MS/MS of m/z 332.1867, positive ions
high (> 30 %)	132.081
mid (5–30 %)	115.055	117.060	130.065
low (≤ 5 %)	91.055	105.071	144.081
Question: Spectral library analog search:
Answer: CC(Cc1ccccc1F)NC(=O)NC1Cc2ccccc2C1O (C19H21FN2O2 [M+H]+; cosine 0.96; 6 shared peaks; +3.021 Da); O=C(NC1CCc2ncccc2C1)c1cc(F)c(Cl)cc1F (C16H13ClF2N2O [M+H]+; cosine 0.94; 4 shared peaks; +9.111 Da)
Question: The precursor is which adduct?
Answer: [M+H]+
Question: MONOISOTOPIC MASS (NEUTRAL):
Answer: 331.1784
Question: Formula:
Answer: C19H25NO4
Question: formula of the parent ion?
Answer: C19H26NO4+
Question: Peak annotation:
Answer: 144.081 C10H10N+; 132.081 C9H10N+; 130.065 C9H8N+; 115.055 C9H7+
Question: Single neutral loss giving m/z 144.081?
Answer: C9H16O4
Question: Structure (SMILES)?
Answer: CCOC(=O)C1(NC(=O)COC2CCCC2)Cc2ccccc2C1
Question: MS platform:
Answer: Bruker timsTOF Pro 2
Question: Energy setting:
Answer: 60 eV
Question: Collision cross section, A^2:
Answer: 177.7
